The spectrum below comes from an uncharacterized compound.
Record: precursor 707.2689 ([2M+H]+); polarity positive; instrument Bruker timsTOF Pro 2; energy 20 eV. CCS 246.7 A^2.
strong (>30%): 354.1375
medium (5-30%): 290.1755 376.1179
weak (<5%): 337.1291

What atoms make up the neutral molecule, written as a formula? C17H23NO5S. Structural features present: carboxylic acid, sulfonamide, benzene ring. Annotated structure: O=C(O)c1cccc(CS(=O)(=O)NCC2CCC3(CCCC3)O2)c1.
